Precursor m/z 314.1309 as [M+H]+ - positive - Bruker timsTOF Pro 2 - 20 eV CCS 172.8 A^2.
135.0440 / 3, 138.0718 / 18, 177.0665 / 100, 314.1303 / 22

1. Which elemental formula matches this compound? C17H16FN3O2
2. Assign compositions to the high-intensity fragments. 177.0665 C9H9N2O2+, 138.0718 C8H9FN+
3. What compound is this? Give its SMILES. c1(NCc2nnc(-c3ccccc3OC)o2)cccc(F)c1C
